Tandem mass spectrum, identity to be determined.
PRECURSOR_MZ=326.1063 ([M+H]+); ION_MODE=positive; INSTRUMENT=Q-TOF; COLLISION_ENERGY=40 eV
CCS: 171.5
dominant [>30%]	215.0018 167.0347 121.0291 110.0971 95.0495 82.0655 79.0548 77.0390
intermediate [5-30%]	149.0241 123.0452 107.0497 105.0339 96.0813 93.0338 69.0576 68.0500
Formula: C15H19NO5S
Smiles: C=CC1CCN(S(=O)(=O)c2ccc(C(=O)O)cc2OC)CC1
